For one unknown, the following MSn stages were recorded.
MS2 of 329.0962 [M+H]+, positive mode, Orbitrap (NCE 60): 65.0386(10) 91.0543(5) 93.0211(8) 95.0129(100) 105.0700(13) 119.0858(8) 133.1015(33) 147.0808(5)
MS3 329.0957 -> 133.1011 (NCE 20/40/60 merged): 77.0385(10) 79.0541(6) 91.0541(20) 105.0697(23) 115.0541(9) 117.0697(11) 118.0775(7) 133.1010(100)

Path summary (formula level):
C17H17N2O3S+ -(C7H4N2O3S)-> C10H13+
Question: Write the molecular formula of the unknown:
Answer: C17H16N2O3S
Question: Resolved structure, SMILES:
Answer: Cc1cc(C)c(C(=O)CSc2nnc(-c3ccco3)o2)c(C)c1
